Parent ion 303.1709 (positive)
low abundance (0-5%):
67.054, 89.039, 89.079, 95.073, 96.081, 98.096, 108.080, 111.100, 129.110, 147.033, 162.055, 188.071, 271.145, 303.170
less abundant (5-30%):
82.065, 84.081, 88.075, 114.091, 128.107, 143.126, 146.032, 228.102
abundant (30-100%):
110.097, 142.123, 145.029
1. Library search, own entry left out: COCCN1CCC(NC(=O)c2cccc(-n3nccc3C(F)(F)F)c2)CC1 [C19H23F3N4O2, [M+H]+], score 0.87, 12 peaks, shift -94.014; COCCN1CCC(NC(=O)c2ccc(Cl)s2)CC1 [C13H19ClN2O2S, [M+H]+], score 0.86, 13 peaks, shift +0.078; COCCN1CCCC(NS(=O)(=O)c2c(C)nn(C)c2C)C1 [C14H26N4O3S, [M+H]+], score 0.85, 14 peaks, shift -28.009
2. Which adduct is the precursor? [M+H]+
3. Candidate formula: C17H22N2O3
4. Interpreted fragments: 145.029 C9H5O2+; 142.123 C8H16NO+; 128.107 C7H14NO+; 110.097 C7H12N+; 88.075 C4H10NO+
5. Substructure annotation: amide, methoxy, tertiary amine, benzene ring, pyrrolidine, furan
6. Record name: N-{[1-(2-methoxyethyl)pyrrolidin-2-yl]methyl}-1-benzofuran-2-carboxamide
7. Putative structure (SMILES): COCCN1CCCC1CNC(=O)c1cc2ccccc2o1
8. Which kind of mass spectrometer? Bruker timsTOF Pro 2
9. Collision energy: 40 eV
10. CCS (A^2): 173.9
